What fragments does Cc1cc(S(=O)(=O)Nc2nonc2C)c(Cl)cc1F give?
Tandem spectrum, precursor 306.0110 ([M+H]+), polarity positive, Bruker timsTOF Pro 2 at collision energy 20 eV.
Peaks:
143.007 5
159.001 7
171.011 5
206.968 100
248.990 23
306.010 16
